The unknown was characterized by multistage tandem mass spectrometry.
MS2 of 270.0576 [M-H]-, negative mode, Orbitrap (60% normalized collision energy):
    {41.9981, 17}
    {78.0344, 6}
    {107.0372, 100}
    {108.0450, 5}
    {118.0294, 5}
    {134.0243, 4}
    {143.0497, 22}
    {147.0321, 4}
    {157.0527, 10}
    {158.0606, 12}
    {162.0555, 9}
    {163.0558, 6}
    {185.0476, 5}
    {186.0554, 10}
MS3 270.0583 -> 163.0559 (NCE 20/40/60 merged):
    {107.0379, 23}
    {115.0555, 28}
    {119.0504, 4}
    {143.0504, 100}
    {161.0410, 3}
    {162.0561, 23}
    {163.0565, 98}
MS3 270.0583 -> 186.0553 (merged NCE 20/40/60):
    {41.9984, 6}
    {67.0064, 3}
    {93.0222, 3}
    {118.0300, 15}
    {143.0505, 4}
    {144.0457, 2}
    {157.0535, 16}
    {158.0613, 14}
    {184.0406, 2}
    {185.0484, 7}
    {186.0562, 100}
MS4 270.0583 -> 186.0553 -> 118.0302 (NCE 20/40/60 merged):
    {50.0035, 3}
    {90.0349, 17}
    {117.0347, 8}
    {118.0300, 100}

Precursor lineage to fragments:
C12H10F2NO4- -(CH2F2O2)-> C11H8NO2- -(C4H4O)-> C7H4NO-
Which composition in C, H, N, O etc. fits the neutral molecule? C12H11F2NO4
Putative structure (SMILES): O=C(O)c1cc(NC(=O)C2CC(F)(F)C2)ccc1O
Identify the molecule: 5-(3,3-difluorocyclobutaneamido)-2-hydroxybenzoic acid
